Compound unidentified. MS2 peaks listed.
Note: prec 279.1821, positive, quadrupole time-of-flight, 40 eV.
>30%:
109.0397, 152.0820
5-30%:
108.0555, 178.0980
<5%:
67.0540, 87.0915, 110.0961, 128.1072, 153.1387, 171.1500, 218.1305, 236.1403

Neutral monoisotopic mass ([M+H]+): 279.1821 - 1.0073 = 278.1748 Da
For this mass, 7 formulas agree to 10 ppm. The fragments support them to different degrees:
C14H22N4O2 +2.0 ppm, 100%
C12H27N2O3P -4.0 ppm, 40%
C13H27ClN2O2 -4.6 ppm, 36%
C9H23ClN8 +5.0 ppm, 91%
On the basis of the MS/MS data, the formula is C14H22N4O2 (+2.0 ppm; 6 rings and double bonds).
Explaining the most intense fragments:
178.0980 C9H12N3O+, loss of C5H11NO
171.1500 C9H19N2O+, loss of C5H4N2O
152.0820 C7H10N3O+, loss of C7H13NO
128.1072 C7H14NO+, loss of C7H9N3O
110.0961 C7H12N+, loss of C7H11N3O2
109.0397 C5H5N2O+, loss of C9H18N2O
108.0555 C5H6N3+, loss of C9H17NO2
Fragment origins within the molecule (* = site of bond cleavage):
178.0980 *CCN(CC*)C(=O)c1cc(C)n[nH]1
171.1500 *N1CCN(C2CCCC2O)CC1
109.0397 *C(=O)c1cc(C)n[nH]1
The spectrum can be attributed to 2-[4-(3-methyl-1H-pyrazole-5-carbonyl)piperazin-1-yl]cyclopentan-1-ol, C14H22N4O2, Cc1cc(C(=O)N2CCN(C3CCCC3O)CC2)[nH]n1.
The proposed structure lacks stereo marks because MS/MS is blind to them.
